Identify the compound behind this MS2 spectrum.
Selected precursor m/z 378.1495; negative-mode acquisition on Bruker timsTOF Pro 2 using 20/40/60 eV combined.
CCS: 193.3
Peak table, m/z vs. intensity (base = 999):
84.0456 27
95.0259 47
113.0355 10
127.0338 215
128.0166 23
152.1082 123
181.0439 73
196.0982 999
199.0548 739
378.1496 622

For [M-H]- the neutral molecule weighs 378.1495 + 1.0073 = 379.1568.
Mass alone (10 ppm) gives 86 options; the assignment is C18H25N3O4S, error +0.5 ppm, RDBE 8.
Peak-by-peak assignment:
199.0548 C8H11N2O2S-, loss of C10H13NO2
196.0982 C10H14NO3-, loss of C8H10N2OS
181.0439 C8H9N2OS-, loss of C10H15NO3
152.1082 C9H14NO-, loss of C9H10N2O3S
127.0338 C5H7N2S-, loss of C13H17NO4
The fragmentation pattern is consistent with Cc1nc(NC(=O)C(C)OC(=O)C2CCN(C(=O)C3CC3)CC2)sc1C, formula C18H25N3O4S.
